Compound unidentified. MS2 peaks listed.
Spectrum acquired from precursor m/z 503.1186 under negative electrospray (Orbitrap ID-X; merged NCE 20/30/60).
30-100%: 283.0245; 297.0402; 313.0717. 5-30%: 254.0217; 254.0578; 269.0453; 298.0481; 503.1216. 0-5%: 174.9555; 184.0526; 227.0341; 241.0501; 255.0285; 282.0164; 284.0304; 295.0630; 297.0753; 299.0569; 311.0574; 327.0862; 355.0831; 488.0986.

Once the [M-H]- adduct is accounted for, M = 503.1186 + 1.0073 = 504.1259 Da.
262 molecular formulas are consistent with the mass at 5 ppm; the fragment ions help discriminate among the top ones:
C22H25F4N2O3PS -0.2 ppm, 99%
C20H22FN8O3PS +0.3 ppm, 98%
C24H23F2N2O6P -0.6 ppm, 98%
C21H27ClF5O4P +0.6 ppm, 97%
C24H24O12 -1.8 ppm, 96%
Rather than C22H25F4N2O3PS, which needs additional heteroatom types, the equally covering C24H24O12 is selected (-1.8 ppm, RDBE 13).
Formulas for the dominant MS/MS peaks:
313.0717 C17H13O6-, loss of C7H10O6
298.0481 C16H10O6-, loss of C8H13O6
297.0402 C16H9O6-, loss of C8H14O6
269.0453 C15H9O5-, loss of C9H14O7
254.0578 C15H10O4-, loss of C9H13O8
Observed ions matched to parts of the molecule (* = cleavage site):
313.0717 *Oc1cc2oc(-c3ccc(OC)cc3)cc(=O)c2c(O)c1OC
Thus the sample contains Comanthosid A (C24H24O12), drawn as COC(=O)C1OC(Oc2cc3oc(-c4ccc(OC)cc4)cc(=O)c3c(O)c2OC)C(O)C(O)C1O.
Identify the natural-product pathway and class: Shikimates and Phenylpropanoids > Flavonoids > Flavones
Detected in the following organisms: Comanthosphace japonica
